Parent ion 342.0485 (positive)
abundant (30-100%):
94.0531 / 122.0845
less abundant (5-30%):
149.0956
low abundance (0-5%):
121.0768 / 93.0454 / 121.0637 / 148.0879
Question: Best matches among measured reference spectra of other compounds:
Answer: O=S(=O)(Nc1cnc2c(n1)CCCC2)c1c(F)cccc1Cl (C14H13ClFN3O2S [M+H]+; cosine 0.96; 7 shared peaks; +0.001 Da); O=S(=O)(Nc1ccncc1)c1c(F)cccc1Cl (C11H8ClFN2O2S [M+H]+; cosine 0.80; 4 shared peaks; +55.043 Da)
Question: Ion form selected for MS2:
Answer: [M+H]+
Question: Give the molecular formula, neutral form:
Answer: C14H13ClFN3O2S
Question: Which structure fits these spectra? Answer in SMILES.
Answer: O=S(=O)(Nc1cnc2c(n1)CCCC2)c1cc(F)ccc1Cl
Question: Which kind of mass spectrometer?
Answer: Bruker timsTOF Pro 2
Question: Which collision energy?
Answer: 60 eV
Question: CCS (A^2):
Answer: 175.1
